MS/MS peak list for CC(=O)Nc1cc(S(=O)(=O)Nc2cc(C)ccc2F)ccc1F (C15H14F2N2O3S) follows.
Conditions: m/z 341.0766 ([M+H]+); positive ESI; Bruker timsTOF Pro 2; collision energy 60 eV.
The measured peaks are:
#mz	intensity	annotation
77.0389	3	C6H5+
83.0291	3
90.0346	3
97.0452	2	C6H6F+
104.0493	5	C7H6N+
106.0655	6	C7H8N+
109.0448	3	C7H6F+
110.0404	5	C6H5FN+
124.0562	100	C7H7FN+
125.0636	69
CCS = 164.0
